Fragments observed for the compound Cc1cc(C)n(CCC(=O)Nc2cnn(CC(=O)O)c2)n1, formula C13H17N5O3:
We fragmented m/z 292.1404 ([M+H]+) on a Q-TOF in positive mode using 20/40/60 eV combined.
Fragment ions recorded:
strong (>30%): 97.0769 [C5H9N2+] 150.0670 [C7H8N3O+] 151.0875 [C8H11N2O+] 196.0722 [C8H10N3O3+] 292.1413 [C13H18N5O3+]
medium (5-30%): 121.0405 [C6H5N2O+] 122.0483 178.0623 [C8H8N3O2+]
weak (<5%): 94.0532 [C5H6N2+] 95.0610 [C5H7N2+] 96.0563 [C4H6N3+] 109.0767 [C6H9N2+] 120.0564 [C6H6N3+] 123.0556 [C6H7N2O+] 140.0463 [C5H6N3O2+]
CCS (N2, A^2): 170.6
